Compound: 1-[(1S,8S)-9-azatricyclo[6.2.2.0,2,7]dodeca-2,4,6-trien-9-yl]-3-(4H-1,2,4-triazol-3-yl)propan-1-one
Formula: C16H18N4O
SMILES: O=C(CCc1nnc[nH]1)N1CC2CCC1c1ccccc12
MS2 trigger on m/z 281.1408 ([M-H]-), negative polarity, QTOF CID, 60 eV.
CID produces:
[(122.036 18) [C5H4N3O-] (95.025 12) (94.041 100) [C4H4N3-] (81.033 11)]
CCS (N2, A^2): 169.1
